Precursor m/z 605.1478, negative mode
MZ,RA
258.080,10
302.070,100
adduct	[2M-H]-
formula	C12H17NO6S
fragments	302.070 C12H16NO6S-; 258.080 C11H16NO4S-
smiles	Cc1cc(S(=O)(=O)N2CCOCC2CC(=O)O)c(C)o1
instrument	Bruker timsTOF Pro 2
collision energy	20 eV
ccs	225.8
